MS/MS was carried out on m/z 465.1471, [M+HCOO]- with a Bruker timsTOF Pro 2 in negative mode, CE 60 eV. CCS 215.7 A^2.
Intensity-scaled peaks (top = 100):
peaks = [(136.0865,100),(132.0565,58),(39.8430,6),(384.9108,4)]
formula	C21H26Cl2N4O
rdbe	10
smiles	Cc1nnc2n1CC(C(=O)NCC1(c3ccc(Cl)cc3Cl)CCCCC1)CC2
